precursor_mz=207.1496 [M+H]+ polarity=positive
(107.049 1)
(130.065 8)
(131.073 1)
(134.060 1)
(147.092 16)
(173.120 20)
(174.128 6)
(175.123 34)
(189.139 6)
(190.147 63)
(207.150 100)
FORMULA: C12H18N2O
FRAGMENTS: 190.147 C12H18N2+, 175.123 C11H15N2+, 173.120 C12H15N+, 147.092 C9H11N2+, 130.065 C9H8N+
CLASS: Benzenoids > Benzene and substituted derivatives > Toluenes
SMILES: CCCCc1ccc(N=CNO)c(C)c1
INSTRUMENT: Orbitrap ID-X
COLLISION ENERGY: NCE 20
